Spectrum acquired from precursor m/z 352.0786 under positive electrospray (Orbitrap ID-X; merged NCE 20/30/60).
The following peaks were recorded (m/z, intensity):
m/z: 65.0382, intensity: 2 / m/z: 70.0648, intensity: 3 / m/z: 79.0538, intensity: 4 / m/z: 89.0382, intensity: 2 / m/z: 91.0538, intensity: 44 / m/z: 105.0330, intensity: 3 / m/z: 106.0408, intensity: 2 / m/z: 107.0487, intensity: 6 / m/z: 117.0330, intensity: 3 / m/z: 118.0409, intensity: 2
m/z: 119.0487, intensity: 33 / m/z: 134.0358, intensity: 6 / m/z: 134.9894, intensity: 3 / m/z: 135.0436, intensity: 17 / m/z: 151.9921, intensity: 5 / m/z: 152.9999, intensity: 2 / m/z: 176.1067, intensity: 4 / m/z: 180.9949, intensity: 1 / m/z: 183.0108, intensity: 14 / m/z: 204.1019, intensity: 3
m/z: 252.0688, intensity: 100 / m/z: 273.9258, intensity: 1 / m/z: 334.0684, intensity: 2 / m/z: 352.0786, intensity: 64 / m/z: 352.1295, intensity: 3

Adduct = [M+H]+
Neutral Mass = 351.0711
Formula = C15H17N3O3S2
Rdbe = 9
Groups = amide; sulfonamide; benzene ring; pyrrolidine; thiazole
Smiles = O=C(Nc1nccs1)c1ccc(C)c(S(=O)(=O)N2CCCC2)c1
Name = 4-methyl-3-(1-pyrrolidinylsulfonyl)-N-(1,3-thiazol-2-yl)benzamide
